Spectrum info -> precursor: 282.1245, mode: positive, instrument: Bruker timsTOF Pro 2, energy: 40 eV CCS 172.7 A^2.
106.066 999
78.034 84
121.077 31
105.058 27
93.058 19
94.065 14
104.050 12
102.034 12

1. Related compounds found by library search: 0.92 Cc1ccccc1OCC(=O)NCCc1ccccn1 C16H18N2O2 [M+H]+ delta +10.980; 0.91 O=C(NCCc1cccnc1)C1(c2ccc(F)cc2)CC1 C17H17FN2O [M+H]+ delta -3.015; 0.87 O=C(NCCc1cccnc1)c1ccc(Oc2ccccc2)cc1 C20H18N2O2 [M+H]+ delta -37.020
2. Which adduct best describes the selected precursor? [M+H]+
3. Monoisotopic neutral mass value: 281.1164
4. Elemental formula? C16H15N3O2
5. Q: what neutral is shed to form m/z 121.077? C9H7NO2
6. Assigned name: 2-(4-cyanophenoxy)-N-[2-(pyridin-2-yl)ethyl]acetamide
7. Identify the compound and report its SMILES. n1ccccc1CCNC(=O)COc1ccc(C#N)cc1
